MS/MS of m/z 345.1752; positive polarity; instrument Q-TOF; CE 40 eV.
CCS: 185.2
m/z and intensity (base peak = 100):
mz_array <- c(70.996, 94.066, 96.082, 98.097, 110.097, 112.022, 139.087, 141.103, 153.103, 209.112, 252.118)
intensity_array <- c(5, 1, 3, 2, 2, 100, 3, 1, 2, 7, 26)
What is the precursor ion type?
[M+H]+
Candidate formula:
C18H24N4OS
Structure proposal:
Cc1nc(CN2CCC(CNC(=O)Nc3ccccc3)CC2)cs1
Q: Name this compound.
3-({1-[(2-methyl-1,3-thiazol-4-yl)methyl]piperidin-4-yl}methyl)-1-phenylurea
